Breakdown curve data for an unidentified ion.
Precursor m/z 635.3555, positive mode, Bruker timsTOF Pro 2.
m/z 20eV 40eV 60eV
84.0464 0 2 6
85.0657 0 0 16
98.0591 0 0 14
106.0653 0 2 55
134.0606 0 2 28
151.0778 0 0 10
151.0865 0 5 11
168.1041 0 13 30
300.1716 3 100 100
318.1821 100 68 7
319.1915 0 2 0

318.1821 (C17H24N3O3+) is most intense at low collision energy but is overtaken by 300.1716 (C17H22N3O2+) at high collision energy.
{"adduct": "[2M+H]+", "formula": "C17H23N3O3", "name": "rac-3-ethyl-N-[(2R,3R)-6-oxo-2-(oxolan-2-yl)piperidin-3-yl]pyridine-2-carboxamide", "smiles": "CCc1cccnc1C(=O)NC1CCC(=O)NC1C1CCCO1"}
